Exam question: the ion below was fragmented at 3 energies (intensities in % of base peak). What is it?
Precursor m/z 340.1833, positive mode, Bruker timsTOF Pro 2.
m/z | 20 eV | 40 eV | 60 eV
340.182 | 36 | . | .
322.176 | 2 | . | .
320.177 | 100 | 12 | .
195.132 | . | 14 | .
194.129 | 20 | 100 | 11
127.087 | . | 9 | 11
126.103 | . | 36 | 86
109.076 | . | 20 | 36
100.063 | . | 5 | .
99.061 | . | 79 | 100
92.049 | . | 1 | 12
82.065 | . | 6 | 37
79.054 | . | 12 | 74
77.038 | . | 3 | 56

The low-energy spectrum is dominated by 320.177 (C17H23FN3O2+), the high-energy spectrum by 99.061 (C6H8F+).
{"adduct": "[M+H]+", "fragments": "320.177 C17H23FN3O2+, 126.103 C6H12N3+, 109.076 C6H9N2+, 99.061 C6H8F+, 92.049 C6H6N+, 82.065 C5H8N+, 79.054 C6H7+, 77.038 C6H5+", "formula": "C17H23F2N3O2", "smiles": "O=C(C1CCCC(F)(F)C1)N1CCC(c2noc(C3CC3)n2)CC1"}
